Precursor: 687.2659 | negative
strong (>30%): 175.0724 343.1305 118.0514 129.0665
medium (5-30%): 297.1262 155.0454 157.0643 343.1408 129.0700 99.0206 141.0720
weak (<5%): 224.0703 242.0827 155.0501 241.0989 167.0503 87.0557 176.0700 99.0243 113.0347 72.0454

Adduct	[2M-H]-
Formula	C18H20N2O5
Fragments	343.1305 C18H19N2O5-, 297.1262 C17H17N2O3-, 175.0724 C6H11N2O4-, 155.0454 C6H7N2O3-, 129.0700 C10H9-, 129.0665 C5H9N2O2-, 118.0514 C4H8NO3-, 99.0206 C3H3N2O2-
Groups	carboxylic acid, amide, alcohol, benzene ring
Smiles	c1cc(CC(=O)NCC(=O)NCC(C)(O)C(=O)O)c2ccccc2c1
Instrument	Bruker timsTOF Pro 2
Collision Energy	60 eV
Ccs	252.1
